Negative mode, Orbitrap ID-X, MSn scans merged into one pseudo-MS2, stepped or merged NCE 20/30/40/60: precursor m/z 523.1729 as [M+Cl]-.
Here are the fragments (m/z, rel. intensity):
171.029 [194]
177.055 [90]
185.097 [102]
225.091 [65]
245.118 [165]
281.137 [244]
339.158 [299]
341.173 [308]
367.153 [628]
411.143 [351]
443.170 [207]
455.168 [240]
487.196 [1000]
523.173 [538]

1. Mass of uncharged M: 488.2046
2. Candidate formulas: C21H39Cl2FN2O3S (-1.5 ppm), C26H32O9 (-2.3 ppm), C17H34FN4O9P (-2.5 ppm), C20H30F2N6O4S (+3.6 ppm); 138 CHNOPSFCl formulas within 5 ppm
3. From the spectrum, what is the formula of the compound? C26H32O9
4. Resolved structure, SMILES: C=C1CC2C3(C)C(=C(O)C(=O)C2(C)C2(C(=O)OC)C(=O)C(C)OC(=O)C12C)C(C)(C)C(=O)CC3O
